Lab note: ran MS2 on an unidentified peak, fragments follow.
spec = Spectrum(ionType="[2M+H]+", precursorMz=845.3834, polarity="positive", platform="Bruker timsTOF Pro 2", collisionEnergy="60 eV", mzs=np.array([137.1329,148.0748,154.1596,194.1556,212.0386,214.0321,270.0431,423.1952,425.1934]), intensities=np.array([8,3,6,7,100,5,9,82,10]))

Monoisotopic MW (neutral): 422.1875. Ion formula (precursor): C42H61N4O10S2+. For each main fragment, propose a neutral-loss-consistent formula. 270.0431 C11H12NO5S+, 212.0386 C9H10NO3S+, 194.1556 C12H20NO+, 154.1596 C10H20N+, 137.1329 C10H17+. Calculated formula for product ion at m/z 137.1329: C10H17+. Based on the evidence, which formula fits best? C21H30N2O5S. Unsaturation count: 8. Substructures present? ester, amide, sulfonamide, benzene ring, pyrrolidine. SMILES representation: C(=O)(OCC(=O)N1CC2(C)CC1CC(C)(C)C2)c1ccc(S(=O)(=O)N(C)C)cc1. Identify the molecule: 2-oxo-2-{1,3,3-trimethyl-6-azabicyclo[3.2.1]octan-6-yl}ethyl 4-(dimethylsulfamoyl)benzoate.
